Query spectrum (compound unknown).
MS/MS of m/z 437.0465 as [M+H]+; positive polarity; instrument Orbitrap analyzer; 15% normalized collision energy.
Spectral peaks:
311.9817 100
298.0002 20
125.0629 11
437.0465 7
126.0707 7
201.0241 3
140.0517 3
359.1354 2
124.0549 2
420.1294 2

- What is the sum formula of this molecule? C19H17FN2O3S3
- Connectivity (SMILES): CSc1cccc(NC(=O)c2sccc2S(=O)(=O)N(C)c2ccc(F)cc2)c1
